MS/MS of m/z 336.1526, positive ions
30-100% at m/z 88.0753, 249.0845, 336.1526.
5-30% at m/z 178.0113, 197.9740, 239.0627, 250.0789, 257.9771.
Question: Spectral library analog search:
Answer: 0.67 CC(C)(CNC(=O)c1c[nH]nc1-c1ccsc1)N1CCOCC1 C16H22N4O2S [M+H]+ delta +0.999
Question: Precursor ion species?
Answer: [M+H]+
Question: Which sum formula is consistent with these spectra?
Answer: C14H20F3N3O3
Question: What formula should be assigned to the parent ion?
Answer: C14H21F3N3O3+
Question: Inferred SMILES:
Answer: O1CCN(C(C)(C)CNC(=O)c2c(C)noc2C(F)(F)F)CC1
Question: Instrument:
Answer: Orbitrap ID-X
Question: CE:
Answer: NCE 20%
